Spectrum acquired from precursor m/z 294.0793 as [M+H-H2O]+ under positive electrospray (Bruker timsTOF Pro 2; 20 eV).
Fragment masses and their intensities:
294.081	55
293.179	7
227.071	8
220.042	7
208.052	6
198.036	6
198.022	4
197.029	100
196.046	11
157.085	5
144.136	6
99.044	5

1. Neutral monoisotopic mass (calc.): 311.0827
2. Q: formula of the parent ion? C14H16NO4S+
3. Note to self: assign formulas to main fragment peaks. 220.042 C11H10NO2S+; 197.029 C9H9O3S+; 196.046 C9H10NO2S+
4. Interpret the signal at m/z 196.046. C9H10NO2S+
5. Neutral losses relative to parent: C3H6O2 (C3H6O2 (methyl acetate or propionic acid)) to 220.042
6. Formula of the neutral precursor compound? C14H17NO5S
7. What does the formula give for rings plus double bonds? 7
8. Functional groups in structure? carboxylic acid, amide, benzene ring
9. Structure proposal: CCS(=O)(=O)c1cccc(C(=O)NC2CC(C(=O)O)C2)c1
10. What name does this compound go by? (1s,3s)-3-[3-(ethanesulfonyl)benzamido]cyclobutane-1-carboxylic acid
